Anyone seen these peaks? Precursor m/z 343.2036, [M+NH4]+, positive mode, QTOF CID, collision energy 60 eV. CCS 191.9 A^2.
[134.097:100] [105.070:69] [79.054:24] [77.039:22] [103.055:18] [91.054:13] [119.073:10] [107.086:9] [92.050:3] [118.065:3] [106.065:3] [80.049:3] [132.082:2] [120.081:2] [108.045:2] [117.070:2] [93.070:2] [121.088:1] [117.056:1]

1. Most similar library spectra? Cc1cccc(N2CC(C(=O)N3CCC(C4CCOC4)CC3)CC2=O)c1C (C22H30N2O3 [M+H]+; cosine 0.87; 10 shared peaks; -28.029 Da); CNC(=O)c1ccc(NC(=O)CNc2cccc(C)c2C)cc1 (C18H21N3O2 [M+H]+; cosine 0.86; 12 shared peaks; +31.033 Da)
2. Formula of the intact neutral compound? C17H27NO3S
3. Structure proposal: Cc1ccc(CNC2CCCC2S(C)(=O)=O)c(OC(C)C)c1
